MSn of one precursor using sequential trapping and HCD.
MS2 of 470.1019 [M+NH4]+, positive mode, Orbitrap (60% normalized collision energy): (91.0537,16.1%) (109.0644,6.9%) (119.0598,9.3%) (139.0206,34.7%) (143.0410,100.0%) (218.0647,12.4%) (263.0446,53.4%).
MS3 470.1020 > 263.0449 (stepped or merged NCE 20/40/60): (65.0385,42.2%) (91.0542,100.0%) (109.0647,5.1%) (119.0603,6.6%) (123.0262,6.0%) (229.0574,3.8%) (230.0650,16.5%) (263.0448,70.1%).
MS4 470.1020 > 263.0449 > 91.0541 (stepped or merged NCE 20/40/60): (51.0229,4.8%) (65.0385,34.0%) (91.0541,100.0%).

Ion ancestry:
C20H22F2N3O4S2+ -(C7H13NO4S)-> C13H9F2N2S+ -(C6H2F2N2S)-> C7H7+
Q: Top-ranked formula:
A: C20H18F2N2O4S2
Q: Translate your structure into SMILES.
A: Cc1ccc(S(=O)(=O)Nc2cc(F)c(F)cc2NS(=O)(=O)c2ccc(C)cc2)cc1
